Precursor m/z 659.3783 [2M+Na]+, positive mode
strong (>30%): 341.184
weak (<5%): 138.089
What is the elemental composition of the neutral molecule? C18H26N2O3. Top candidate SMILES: COc1ccccc1C1(CNC(=O)NCC2CCCC2O)CC1. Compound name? 1-[(2-hydroxycyclopentyl)methyl]-3-{[1-(2-methoxyphenyl)cyclopropyl]methyl}urea. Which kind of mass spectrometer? Bruker timsTOF Pro 2. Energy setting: stepped 20/40/60 eV. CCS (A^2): 253.2.
